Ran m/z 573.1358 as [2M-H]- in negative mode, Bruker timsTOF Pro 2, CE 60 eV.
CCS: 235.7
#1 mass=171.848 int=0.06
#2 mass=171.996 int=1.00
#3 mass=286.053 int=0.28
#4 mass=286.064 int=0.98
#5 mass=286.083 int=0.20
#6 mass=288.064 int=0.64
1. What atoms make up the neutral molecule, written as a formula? C13H15ClFNO3
2. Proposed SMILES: CCC(C)(CC(=O)O)NC(=O)c1ccc(Cl)cc1F
